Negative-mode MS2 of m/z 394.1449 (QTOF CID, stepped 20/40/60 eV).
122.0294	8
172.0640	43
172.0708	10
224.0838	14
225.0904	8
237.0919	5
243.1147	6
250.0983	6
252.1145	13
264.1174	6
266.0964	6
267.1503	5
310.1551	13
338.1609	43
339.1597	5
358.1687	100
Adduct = [M+Cl]-
Neutral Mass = 359.1758
Candidate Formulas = C18H22FN5O2 (-0.7 ppm), C11H27F2N7S2 (+4.9 ppm), C21H26FNOS (+10.0 ppm); 49 CHNOPSFCl formulas within 10 ppm
Formula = C18H22FN5O2
Neutral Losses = ClH (hydrogen chloride) to 358.1687
Groups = amide; benzene ring; aryl fluoride
Smiles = CC(C(=O)Nc1cc(-n2nnnc2C2CC2)ccc1F)C1CCOCC1
Name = N-[5-(5-cyclopropyl-1H-1,2,3,4-tetrazol-1-yl)-2-fluorophenyl]-2-(oxan-4-yl)propanamide
